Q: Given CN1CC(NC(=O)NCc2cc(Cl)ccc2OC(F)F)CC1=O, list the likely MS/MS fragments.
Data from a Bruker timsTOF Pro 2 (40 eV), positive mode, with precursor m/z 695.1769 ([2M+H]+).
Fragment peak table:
mz,intensity,formula
98.061,84,C5H8NO+
115.087,100,C5H11N2O+
141.012,11,
168.023,25,
188.028,25,
208.033,10,
